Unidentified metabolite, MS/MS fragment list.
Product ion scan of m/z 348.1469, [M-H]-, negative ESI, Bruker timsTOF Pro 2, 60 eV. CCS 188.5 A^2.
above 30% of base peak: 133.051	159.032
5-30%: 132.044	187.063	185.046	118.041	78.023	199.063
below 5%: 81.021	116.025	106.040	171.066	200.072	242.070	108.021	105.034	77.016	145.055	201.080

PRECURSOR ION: C19H18N5O2-
FRAGMENTS: 199.063 C10H7N4O-, 187.063 C9H7N4O-, 185.046 C9H5N4O-, 159.032 C7H3N4O-, 133.051 C6H5N4-, 132.044 C8H6NO-, 118.041 C6H4N3-, 78.023 C4H2N2-
FORMULA: C19H19N5O2
SMILES: c1cc(C)ccc1CN1C(=O)CCC1C(=O)Nc1ccc2ncnn2c1
